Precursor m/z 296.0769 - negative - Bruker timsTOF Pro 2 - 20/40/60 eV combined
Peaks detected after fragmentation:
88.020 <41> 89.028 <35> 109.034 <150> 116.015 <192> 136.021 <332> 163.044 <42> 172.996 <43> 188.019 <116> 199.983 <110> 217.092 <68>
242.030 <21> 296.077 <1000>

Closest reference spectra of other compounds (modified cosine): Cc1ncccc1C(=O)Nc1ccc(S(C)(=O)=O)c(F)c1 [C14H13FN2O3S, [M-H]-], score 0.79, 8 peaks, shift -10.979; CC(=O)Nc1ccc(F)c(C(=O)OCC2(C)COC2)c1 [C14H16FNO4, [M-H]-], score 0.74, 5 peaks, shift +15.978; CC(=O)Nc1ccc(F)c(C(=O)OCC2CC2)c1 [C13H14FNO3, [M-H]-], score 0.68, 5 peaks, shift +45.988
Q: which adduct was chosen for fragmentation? [M-H]-
Neutral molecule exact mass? 297.0835
Which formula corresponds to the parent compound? C14H16FNO3S
Fragment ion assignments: 217.092 C13H12FNO-, 199.983 C7H3FNO3S-, 188.019 C7H7FNO2S-, 172.996 C6H4FNO2S-, 136.021 C7H3FNO-, 116.015 C7H2NO-, 89.028 C6H3N-
Q: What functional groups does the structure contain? amide, sulfone, benzene ring, aryl fluoride
Predicted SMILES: CS(=O)(=O)c1ccc(NC(=O)C2CC=CCC2)cc1F
Identify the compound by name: N-(3-fluoro-4-methanesulfonylphenyl)cyclohex-3-ene-1-carboxamide
